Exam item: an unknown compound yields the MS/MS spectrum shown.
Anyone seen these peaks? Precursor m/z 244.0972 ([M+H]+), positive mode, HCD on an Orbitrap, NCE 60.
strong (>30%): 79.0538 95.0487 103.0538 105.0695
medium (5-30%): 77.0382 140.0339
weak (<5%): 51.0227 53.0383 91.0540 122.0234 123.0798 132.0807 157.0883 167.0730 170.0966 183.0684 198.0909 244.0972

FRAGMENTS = 140.0339 C6H6NO3+, 105.0695 C8H9+, 103.0538 C8H7+
FORMULA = C14H13NO3
RDBE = 9
GROUPS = carboxylic acid, benzene ring, pyridine
SMILES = Cc1ccc(-n2cc(C(=O)O)ccc2=O)cc1C
